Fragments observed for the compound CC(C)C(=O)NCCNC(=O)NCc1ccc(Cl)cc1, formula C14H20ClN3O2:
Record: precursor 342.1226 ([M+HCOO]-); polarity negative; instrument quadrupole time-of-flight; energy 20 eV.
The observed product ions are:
- 129.1033[78]
- 155.0817[13]
- 296.1175[100]
CCS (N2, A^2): 185.1
